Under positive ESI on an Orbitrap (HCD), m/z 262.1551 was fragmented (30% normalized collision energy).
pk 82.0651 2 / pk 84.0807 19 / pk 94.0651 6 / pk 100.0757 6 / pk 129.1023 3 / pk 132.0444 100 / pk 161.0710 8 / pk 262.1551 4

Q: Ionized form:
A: [M+H]+
Q: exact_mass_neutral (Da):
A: 261.1477
Q: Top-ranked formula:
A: C14H19N3O2
Q: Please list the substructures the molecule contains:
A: alcohol, secondary amine, tertiary amine, pyridine, pyrrolidine, furan
Q: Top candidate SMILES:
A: CN1CCC(O)(CNCc2cc3cnccc3o2)C1
